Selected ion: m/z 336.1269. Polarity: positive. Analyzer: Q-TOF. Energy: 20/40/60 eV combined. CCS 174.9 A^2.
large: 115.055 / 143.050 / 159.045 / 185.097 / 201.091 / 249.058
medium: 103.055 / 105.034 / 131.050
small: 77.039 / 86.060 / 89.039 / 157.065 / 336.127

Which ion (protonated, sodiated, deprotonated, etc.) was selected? [M+H]+. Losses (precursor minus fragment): C4H9NO (morpholine) to 249.058. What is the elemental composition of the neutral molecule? C17H21NO4S. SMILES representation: c1(S(=O)(=O)N2CCOCC2)ccc(OCCC)c2ccccc12. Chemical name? 4-[(4-propoxynaphthalen-1-yl)sulfonyl]morpholine.
